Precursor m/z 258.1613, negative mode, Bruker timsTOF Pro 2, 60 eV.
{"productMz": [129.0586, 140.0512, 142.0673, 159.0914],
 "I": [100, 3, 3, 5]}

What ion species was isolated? [M-H]-
Formula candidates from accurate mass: C15H21N3O (+0.4 ppm), C12H22FN3O2 (-4.0 ppm), C10H21F4N3 (+5.5 ppm), C13H26NO2P (-5.9 ppm); 6 CHNOPSFCl formulas within 10 ppm
Q: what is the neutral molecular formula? C15H21N3O
Fragment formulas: 140.0512 C10H6N-, 129.0586 C9H7N-
Compound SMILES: CC(C)CNC(=O)NCCc1cccc2[nH]ccc12
